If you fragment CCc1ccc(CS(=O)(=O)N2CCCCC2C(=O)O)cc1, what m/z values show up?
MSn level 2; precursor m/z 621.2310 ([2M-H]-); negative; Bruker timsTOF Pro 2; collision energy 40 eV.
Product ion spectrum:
128.073 256 C6H10NO2-
183.047 79 C9H11O2S-
266.123 77 C14H20NO2S-
310.112 999 C15H20NO4S-
